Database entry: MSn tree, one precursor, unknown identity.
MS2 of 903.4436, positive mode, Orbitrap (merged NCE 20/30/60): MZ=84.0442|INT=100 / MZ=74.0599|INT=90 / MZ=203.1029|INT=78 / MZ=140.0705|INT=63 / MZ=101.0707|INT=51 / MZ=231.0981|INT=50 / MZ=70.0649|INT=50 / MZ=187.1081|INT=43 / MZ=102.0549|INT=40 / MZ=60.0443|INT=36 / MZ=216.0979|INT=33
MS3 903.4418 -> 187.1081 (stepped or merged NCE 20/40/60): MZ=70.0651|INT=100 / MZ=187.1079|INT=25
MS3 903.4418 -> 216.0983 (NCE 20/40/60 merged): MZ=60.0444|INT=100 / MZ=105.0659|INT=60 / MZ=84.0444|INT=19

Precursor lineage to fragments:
C37H63N10O16+ -(C29H48N8O13)-> C8H15N2O3+
C37H63N10O16+ -(C29H49N7O12)-> C8H14N3O4+
Adduct	[M+H]+
Formula	C37H62N10O16
Smiles	CC(NC(=O)C1CCCN1C(=O)C(C)NC(=O)C(NC(=O)C(CCC(N)=O)NC(=O)C(CO)NC(=O)C(NC(=O)C(CCC(=O)O)NC(=O)C(N)C(C)O)C(C)O)C(C)C)C(=O)O
Name	Rhodopsin Epitope Tag
